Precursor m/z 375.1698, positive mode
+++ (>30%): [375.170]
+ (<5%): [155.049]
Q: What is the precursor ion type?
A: [M+H]+
Q: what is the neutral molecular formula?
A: C23H22N2O3
Q: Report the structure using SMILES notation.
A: c1ccc2c(C(=O)Nc3ccc(N4CCCCC4=O)c(OC)c3)cccc2c1
Q: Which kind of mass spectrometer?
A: Orbitrap ID-X
Q: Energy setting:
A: NCE 20%
